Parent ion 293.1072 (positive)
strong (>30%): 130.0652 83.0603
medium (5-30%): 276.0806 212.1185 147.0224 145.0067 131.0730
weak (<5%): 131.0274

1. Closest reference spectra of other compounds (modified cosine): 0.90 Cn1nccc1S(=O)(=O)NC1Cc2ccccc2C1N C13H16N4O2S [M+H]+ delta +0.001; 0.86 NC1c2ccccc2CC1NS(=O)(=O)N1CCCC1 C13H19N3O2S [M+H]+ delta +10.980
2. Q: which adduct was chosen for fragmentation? [M+H]+
3. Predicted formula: C13H16N4O2S
4. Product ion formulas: 276.0806 C13H14N3O2S+; 130.0652 C9H8N+; 83.0603 C4H7N2+
5. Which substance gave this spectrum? N-[(1R,2R)-1-amino-2,3-dihydro-1H-inden-2-yl]-1-methyl-1H-imidazole-4-sulfonamide
6. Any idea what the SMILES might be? Cn1cnc(S(=O)(=O)NC2Cc3ccccc3C2N)c1
7. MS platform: Orbitrap ID-X
8. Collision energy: 20% (normalized)
